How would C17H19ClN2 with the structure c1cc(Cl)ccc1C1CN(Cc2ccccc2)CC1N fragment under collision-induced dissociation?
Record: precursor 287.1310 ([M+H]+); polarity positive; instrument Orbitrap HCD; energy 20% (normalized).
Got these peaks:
<pre>
91.054 0.65,
149.107 0.04,
180.058 0.02,
195.068 0.02,
270.105 0.49,
287.132 1.00
</pre>
